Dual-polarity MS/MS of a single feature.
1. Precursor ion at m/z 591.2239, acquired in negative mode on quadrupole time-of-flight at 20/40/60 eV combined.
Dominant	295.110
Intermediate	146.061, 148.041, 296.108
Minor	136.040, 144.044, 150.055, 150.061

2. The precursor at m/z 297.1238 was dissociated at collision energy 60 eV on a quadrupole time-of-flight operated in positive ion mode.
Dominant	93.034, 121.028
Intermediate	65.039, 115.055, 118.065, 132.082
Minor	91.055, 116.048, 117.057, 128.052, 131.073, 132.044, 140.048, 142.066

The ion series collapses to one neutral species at 296.1156 from 591.2239 as [2M-H]-, 296.1165 from 297.1238 as [M+H]+.
Q: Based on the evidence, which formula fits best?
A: C17H16N2O3
Q: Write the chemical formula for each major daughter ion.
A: from the [2M-H]- precursor, 295.110 C17H15N2O3-, 148.041 C8H6NO2-, 146.061 C9H8NO-
Q: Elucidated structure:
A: c1cc(O)cc(C(=O)NCC2CC(=O)Nc3ccccc32)c1
